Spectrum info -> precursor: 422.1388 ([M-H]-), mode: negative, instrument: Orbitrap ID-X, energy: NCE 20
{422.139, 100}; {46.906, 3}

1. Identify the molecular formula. C20H21N7O2S
2. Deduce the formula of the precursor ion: C20H20N7O2S-
